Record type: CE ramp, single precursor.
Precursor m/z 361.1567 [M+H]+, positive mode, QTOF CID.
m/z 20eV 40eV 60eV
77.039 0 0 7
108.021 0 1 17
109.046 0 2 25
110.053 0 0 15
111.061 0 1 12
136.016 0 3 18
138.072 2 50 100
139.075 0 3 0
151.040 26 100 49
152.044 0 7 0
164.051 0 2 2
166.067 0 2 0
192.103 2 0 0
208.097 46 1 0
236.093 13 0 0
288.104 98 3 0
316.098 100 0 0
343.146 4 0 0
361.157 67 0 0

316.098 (C17H15FNO4+) is most intense at low collision energy but is overtaken by 138.072 (C8H9FN+) at high collision energy.
{"fragments": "316.098 C17H15FNO4+; 288.104 C16H15FNO3+; 236.093 C12H14NO4+; 138.072 C8H9FN+; 111.061 C7H8F+; 110.053 C7H7F+; 109.046 C7H6F+", "formula": "C19H21FN2O4", "smiles": "COc1cccc(C(=O)N(C)C)c1OCC(=O)Nc1ccc(C)c(F)c1"}
